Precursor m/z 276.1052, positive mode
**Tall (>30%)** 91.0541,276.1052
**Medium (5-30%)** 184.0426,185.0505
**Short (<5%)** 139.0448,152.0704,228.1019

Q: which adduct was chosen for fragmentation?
[M+H]+
From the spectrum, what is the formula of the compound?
C15H17NO2S
Which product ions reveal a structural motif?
91.0541 = benzyl/tropylium
Annotation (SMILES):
COc1cc(C)nc(OC)c1SCc1ccccc1
Instrument:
Orbitrap ID-X
Which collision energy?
NCE 20
